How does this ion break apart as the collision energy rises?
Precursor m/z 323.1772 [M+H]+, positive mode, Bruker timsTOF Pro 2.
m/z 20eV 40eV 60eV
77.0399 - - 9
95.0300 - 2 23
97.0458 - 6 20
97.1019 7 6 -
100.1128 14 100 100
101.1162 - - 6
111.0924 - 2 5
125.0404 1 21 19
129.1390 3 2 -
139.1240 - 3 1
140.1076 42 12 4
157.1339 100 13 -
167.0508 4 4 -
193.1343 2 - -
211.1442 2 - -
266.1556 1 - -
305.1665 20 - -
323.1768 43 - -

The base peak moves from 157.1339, C8H17N2O+, at the lowest energy to 100.1128, C6H14N+, at the highest.
FRAGMENTS: 305.1665 C17H22FN2O2+, 157.1339 C8H17N2O+, 140.1076 C8H14NO+, 125.0404 C7H6FO+, 100.1128 C6H14N+, 97.0458 C6H6F+, 95.0300 C6H4F+
FORMULA: C17H23FN2O3
SMILES: CCC1(CC)CNC(=O)C1NC(=O)CCOc1ccccc1F
